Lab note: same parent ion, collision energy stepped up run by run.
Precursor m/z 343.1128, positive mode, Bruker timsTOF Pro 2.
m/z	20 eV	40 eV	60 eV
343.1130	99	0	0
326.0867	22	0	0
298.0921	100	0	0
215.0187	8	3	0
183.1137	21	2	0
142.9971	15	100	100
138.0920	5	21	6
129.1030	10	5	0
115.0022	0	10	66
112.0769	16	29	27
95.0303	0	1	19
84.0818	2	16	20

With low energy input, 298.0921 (C14H17FNO3S+) is the prominent product ion; with high energy input, 142.9971 (C6H4FOS+) is.
Adduct: [M+H]+
Fragments: 326.0867 C15H17FNO4S+, 298.0921 C14H17FNO3S+, 142.9971 C6H4FOS+, 129.1030 C6H13N2O+, 112.0769 C6H10NO+, 95.0303 C6H4F+, 84.0818 C5H10N+
Formula: C15H19FN2O4S
Smiles: NC(=O)C1CCN(C(=O)CCS(=O)(=O)c2ccc(F)cc2)CC1
